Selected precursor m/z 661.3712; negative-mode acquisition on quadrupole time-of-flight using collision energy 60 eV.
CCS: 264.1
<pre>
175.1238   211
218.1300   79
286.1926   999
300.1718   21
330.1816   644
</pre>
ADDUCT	[2M-H]-
NEUTRAL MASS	331.1896
FORMULA	C18H25N3O3
GROUPS	carboxylic acid; amide; pyridine; piperidine; pyrrolidine
SMILES	CC1CCCCN1c1cc(C(=O)N2CCC(C)(C(=O)O)C2)ccn1
